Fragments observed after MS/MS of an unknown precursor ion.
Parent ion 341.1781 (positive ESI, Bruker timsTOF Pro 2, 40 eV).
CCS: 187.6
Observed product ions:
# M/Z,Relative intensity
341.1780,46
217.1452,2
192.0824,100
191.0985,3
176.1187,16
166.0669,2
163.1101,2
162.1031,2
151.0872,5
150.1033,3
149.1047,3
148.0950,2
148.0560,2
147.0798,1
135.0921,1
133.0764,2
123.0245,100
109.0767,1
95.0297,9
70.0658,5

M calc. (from [M+H]+): 341.1781 - 1.0073 = 340.1708 Da
Q: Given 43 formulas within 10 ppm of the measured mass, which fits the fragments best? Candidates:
C16H22F2N4O2 -0.8 ppm, 98%
C17H26FN2O2P -2.3 ppm, 88%
C19H21FN4O +2.6 ppm, 98%
C16H25FN4OS -7.3 ppm, 98%
Coverage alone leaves C19H21FN4O and C16H22F2N4O2 tied. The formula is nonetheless C19H21FN4O (+2.6 ppm, RDBE 11).
Identify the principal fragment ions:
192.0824 C11H11FNO+, loss of C8H11N3
191.0985 C11H12FN2+, loss of C8H10N2O
176.1187 C10H14N3+, loss of C9H8FNO
123.0245 C7H4FO+, loss of C12H18N4
95.0297 C6H4F+, loss of C13H18N4O
70.0658 C4H8N+, loss of C15H14FN3O
The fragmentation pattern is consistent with c1(N2CCN(C(=O)c3ccc(F)cc3)CC2)cc(C)nc(C2CC2)n1, formula C19H21FN4O.
